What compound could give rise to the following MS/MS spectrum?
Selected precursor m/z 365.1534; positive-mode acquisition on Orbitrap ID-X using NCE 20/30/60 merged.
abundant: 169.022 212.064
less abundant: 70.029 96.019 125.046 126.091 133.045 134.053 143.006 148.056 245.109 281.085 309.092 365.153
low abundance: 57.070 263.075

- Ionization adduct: [M+H]+
- Note: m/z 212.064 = C11H12ClFN+
- Proposed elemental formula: C18H22ClFN4O
- In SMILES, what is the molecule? CC(C)(C)n1cc(C(=O)N2CCCC2Cc2c(F)cccc2Cl)nn1
